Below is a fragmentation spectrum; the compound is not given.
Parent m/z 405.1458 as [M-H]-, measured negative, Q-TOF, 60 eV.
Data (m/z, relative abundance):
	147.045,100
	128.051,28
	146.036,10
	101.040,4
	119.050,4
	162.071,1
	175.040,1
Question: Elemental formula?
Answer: C23H22N2O5
Question: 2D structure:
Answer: COc1cc2c(cc1OC)C(CC(=O)O)N(C(=O)c1cncc3ccccc13)CC2
